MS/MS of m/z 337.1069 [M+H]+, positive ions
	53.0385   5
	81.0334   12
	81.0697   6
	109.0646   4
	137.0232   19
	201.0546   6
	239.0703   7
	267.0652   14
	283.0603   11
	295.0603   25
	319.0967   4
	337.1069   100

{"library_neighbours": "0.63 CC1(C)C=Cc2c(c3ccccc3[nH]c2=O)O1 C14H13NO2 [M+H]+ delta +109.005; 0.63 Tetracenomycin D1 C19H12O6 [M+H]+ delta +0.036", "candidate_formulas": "C9H20F3N4O2PS (-0.1 ppm), C20H16O5 (-0.4 ppm), C16H12F4N4 (-0.6 ppm), C17H17FO6 (-3.8 ppm); 46 CHNOPSFCl formulas within 5 ppm", "formula": "C20H16O5", "precursor_ion": "C20H17O5+", "fragments": "319.0967 C20H15O4+, 295.0603 C17H11O5+, 267.0652 C16H11O4+, 81.0334 C5H5O+, 53.0385 C4H5+", "neutral_losses": "H2O (water) to 319.0967", "class": "Phenylpropanoids and polyketides > Isoflavonoids", "np_class": "Shikimates and Phenylpropanoids > Isoflavonoids", "smiles": "CC1(C)C=Cc2c(ccc(-c3coc4cc(O)ccc4c3=O)c2O)O1", "name": "Glabrone", "instrument": "Orbitrap ID-X, MSn scans merged into one pseudo-MS2", "collision_energy": "stepped or merged NCE 20/40/45/60"}
